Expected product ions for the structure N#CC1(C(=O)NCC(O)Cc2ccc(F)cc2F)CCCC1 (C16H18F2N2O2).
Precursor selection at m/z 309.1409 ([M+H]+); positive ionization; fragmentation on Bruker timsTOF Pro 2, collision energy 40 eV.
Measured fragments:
picco 67.0544 int. 0.13, picco 94.0656 int. 0.18, picco 122.0605 int. 0.06, picco 127.0361 int. 1.00, picco 133.0455 int. 0.18, picco 151.0356 int. 0.08, picco 153.0518 int. 0.65
